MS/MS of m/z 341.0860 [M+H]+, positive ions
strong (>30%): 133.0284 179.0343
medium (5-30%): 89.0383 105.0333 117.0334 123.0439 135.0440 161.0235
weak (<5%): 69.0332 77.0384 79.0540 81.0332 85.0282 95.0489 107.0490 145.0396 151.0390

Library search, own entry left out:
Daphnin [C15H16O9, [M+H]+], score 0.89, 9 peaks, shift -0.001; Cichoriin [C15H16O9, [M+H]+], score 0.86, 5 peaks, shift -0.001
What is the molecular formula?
C15H16O9
To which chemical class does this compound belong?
Coumarins and derivatives / Coumarin glycosides
Structural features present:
phenol, alcohol, glycoside, benzene ring
Identify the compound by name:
Daphnetin-8-glucoside
Deduced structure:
c1(OC2OC(CO)C(O)C(O)C2O)c(O)ccc2ccc(=O)oc12
Taxa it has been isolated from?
Rhododendron lepidotum, Daphne oleoides, Daphne tangutica, Daphne pedunculata and others
Which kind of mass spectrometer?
Orbitrap ID-X
Collision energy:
60% (normalized)
